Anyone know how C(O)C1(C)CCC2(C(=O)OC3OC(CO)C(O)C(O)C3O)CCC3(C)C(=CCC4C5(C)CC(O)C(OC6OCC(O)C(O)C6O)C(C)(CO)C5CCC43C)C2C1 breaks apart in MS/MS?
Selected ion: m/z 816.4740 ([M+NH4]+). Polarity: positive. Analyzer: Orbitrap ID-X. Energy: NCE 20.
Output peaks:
tall | 187.148; 205.159; 393.315; 405.316; 421.312; 423.328; 439.321; 451.321; 469.332; 487.342
medium | 173.132; 199.148; 201.164; 433.311; 441.336; 649.394
